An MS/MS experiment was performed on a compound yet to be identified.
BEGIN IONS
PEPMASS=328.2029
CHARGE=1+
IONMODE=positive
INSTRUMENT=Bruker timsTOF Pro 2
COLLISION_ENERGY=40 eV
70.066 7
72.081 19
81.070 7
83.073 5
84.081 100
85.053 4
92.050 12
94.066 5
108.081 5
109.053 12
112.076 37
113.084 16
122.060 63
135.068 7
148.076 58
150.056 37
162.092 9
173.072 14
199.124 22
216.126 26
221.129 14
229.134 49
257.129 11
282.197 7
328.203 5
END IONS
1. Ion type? [M+H]+
2. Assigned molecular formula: C19H25N3O2
3. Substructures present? amide, aniline nitrogen, nitrile, benzene ring, pyrrolidine
4. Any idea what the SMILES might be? c1ccc(NC2CCCC(C#N)C2)cc1OCC(=O)N1CCCC1
